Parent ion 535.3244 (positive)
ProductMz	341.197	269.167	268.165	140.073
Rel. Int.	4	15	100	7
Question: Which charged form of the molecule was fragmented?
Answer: [2M+H]+
Question: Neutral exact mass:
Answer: 267.1583
Question: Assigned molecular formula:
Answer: C13H21N3O3
Question: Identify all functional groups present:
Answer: amide; lactam
Question: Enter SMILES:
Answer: CC1CC(=O)NCCN1C(=O)CN1CCCCC1=O
Question: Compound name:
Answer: 7-methyl-1-[2-(2-oxopiperidin-1-yl)acetyl]-1,4-diazepan-5-one
Question: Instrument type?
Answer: Bruker timsTOF Pro 2
Question: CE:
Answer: 20 eV
Question: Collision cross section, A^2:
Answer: 212.9
